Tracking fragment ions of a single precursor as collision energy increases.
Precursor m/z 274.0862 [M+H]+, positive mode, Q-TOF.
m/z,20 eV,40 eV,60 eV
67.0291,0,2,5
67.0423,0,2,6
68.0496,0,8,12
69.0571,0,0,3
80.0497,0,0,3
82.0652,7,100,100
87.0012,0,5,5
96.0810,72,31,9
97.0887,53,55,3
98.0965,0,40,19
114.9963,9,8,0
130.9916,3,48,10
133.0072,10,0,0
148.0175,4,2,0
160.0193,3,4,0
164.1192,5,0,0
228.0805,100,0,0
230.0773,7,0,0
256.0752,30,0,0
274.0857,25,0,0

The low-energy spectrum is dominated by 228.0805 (C9H14N3O2S+), the high-energy spectrum by 82.0652 (C5H8N+).
{"fragments": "256.0752 C10H14N3O3S+, 228.0805 C9H14N3O2S+, 130.9916 C3H3N2O2S+, 98.0965 C6H12N+, 97.0887 C6H11N+, 96.0810 C6H10N+, 82.0652 C5H8N+, 68.0496 C4H6N+", "formula": "C10H15N3O4S", "smiles": "CCC1(C(=O)O)CCN(S(=O)(=O)c2cnc[nH]2)C1"}
